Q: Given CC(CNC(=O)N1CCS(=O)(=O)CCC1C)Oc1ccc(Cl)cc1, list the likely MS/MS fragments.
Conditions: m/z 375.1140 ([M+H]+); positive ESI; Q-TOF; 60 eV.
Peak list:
dominant [above 30% of base peak]:
81.001 [CH5O2S+]	164.074 [C6H14NO2S+]
intermediate [5-30%]:
92.017 [C2H6NOS+]	110.028	117.996 [C3H4NO2S+]	135.047 [C5H11O2S+]
minor [below 5%]:
70.066 [C4H8N+]	74.007 [C2H4NS+]	74.991 [C2H3OS+]	84.045 [C4H6NO+]	84.081 [C5H10N+]	93.001 [C2H5O2S+]	100.064 [C4H8N2O+]	129.011 [C4H5N2OS+]	136.044 [C4H10NO2S+]	141.009
